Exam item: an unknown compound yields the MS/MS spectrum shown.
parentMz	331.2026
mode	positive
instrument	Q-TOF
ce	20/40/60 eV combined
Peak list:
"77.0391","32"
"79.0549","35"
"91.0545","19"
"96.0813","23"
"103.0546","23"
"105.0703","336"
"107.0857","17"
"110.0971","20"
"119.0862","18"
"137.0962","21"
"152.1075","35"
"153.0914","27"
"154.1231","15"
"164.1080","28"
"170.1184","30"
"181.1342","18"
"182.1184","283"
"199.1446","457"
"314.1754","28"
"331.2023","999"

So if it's [M+H]+, the molecule itself is 331.2026 - 1.0073 = 330.1953 Da.
We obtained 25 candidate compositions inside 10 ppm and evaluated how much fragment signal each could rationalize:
C12H26N8OS +0.9 ppm, 100%
C19H26N2O3 +3.0 ppm, 100%
C13H27N6O2P +6.1 ppm, 100%
C12H23FN8O2 +7.6 ppm, 100%
Tie-break: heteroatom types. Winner C19H26N2O3 (+3.0 ppm, RDBE 8); runner-up C12H26N8OS needs more element kinds.
Explaining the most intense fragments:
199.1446 C10H19N2O2+, loss of C9H8O
182.1184 C10H16NO2+, loss of C9H11NO
152.1075 C9H14NO+, loss of C10H13NO2
105.0703 C8H9+, loss of C11H18N2O3
79.0549 C6H7+, loss of C13H20N2O3
77.0391 C6H5+, loss of C13H22N2O3; phenyl
Proposed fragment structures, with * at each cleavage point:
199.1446 *N1CCC(C2OCCC2C(N)=O)CC1
152.1075 *C1CCOC1C1CCN(*)CC1
105.0703 *Cc1ccc(C)cc1
79.0549 *c1ccc(*)cc1
Pretty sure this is Cc1ccc(CC(=O)N2CCC(C3OCCC3C(N)=O)CC2)cc1 - formula checks out as C19H26N2O3.
